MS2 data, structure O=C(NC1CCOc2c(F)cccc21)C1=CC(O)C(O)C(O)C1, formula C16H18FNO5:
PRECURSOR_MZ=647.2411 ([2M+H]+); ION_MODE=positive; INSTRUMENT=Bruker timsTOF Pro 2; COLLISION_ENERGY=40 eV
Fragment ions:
- S (>30%): 151.0551 [C9H8FO+], 174.0767 [C7H12NO4+], 324.1241 [C16H19FNO5+]
- M (5-30%): 156.0664
- W (<5%): 138.0546 [C7H8NO2+], 139.0404
Collision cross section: 250.5
